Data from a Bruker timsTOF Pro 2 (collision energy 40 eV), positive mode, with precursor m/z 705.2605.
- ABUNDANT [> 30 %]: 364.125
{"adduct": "[2M+Na]+", "formula": "C16H18F3N3O2", "precursor_ion": "C32H36F6N6NaO4+", "rdbe": "8"}
